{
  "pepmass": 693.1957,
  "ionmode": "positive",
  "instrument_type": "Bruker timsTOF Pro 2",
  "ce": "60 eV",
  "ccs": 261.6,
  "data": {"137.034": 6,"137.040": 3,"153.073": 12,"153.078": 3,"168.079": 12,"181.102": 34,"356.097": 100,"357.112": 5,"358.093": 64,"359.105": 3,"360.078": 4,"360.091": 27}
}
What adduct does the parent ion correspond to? [2M+Na]+
Neutral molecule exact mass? 335.1037
Which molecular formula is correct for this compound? C16H18ClN3O3
Parent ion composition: C32H36Cl2N6NaO6+
Output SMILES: O=C(Cc1noc(-c2ccc(O)c(Cl)c2)n1)NC1CCCCC1
